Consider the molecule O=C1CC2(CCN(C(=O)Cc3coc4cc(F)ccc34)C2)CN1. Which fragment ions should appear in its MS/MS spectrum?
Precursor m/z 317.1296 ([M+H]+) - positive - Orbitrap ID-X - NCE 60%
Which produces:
ions = {113.071: 100, 149.040: 37, 96.081: 29, 124.076: 21, 82.065: 17, 81.070: 15, 79.054: 13, 68.050: 13, 141.103: 12, 55.018: 9, 112.076: 8, 125.071: 5, 96.045: 5, 94.065: 5, 67.054: 4, 149.072: 4}
